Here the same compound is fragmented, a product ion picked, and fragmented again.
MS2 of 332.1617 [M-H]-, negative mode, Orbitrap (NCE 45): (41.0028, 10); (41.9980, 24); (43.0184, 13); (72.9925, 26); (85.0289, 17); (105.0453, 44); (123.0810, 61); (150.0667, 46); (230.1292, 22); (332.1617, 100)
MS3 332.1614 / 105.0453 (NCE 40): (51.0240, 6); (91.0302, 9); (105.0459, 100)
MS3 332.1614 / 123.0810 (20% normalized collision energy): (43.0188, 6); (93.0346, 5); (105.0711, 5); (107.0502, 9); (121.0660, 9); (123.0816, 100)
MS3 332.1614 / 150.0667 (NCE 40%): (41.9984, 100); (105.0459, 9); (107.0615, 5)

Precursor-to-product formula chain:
C17H22N3O4-, minus C11H17NO4 gives C6H5N2-
C17H22N3O4-, minus C9H11N3O3 gives C8H11O-
C17H22N3O4-, minus C10H14O3 gives C7H8N3O-
formula: C17H23N3O4
smiles: O=C(O)C1CCC(C2CCN(C(=O)c3cnc4n3CCC4)CC2)O1
